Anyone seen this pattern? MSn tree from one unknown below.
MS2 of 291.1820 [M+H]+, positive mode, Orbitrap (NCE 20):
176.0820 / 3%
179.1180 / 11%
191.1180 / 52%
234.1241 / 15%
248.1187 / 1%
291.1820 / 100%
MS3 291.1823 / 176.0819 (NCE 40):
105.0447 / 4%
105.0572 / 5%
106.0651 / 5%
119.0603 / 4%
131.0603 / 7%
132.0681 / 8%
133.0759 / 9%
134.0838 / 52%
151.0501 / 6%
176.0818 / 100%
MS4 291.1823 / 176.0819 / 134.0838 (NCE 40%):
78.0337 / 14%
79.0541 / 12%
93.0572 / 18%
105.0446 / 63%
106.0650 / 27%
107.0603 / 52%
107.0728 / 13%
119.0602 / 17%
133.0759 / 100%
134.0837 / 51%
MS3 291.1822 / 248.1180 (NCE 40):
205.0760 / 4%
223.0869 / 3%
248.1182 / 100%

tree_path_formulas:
C15H23N4O2+, minus C6H13NO gives C9H10N3O+, minus CNO gives C8H10N2+
{"formula": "C15H22N4O2", "smiles": "CC1CN(c2ccc(CNC(=O)NC3CC3)cn2)CCO1"}
